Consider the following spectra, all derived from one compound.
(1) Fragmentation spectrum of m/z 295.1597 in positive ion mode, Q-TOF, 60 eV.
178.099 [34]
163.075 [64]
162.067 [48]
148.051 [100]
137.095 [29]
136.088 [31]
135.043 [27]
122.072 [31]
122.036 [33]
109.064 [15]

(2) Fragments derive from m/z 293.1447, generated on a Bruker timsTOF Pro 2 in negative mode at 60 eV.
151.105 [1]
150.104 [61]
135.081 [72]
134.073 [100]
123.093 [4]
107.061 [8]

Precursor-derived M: 294.1524 from 295.1597 as [M+H]+, 294.1520 from 293.1447 as [M-H]-.
{"formula": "C14H22N4OS", "fragments": "from the [M-H]- precursor, 150.104 C8H12N3-; 134.073 C7H8N3-; 123.093 C7H11N2-", "smiles": "C1CC1(CNC(=O)Nc1cnc(C(C)(C)C)nc1)SC"}
